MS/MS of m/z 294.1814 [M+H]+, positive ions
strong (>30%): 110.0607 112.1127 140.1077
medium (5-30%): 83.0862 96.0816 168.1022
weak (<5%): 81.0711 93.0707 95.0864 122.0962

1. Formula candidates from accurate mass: C15H23N3O3 (+0.6 ppm), C9H24N7O2P (+4.1 ppm), C13H28NO4P (-5.0 ppm), C14H28ClNO3 (-5.6 ppm); 14 CHNOPSFCl formulas within 10 ppm
2. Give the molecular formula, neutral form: C15H23N3O3
3. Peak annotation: 168.1022 C9H14NO2+, 140.1077 C8H14NO+, 112.1127 C7H14N+, 110.0607 C6H8NO+, 96.0816 C6H10N+
4. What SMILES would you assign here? Cc1nc(C)c(CNC(=O)CN2CCCCCCC2=O)o1
5. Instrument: Bruker timsTOF Pro 2
6. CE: 40 eV
7. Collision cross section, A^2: 164.4
